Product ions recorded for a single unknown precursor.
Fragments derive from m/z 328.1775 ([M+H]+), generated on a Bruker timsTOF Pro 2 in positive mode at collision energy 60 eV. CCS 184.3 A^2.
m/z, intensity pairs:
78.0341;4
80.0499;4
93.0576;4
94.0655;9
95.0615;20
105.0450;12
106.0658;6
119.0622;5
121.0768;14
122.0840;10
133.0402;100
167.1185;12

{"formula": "C17H21N5O2", "smiles": "Cc1[nH]c(C#N)cc1C(=O)NCC1CCCOC1c1ccnn1C"}
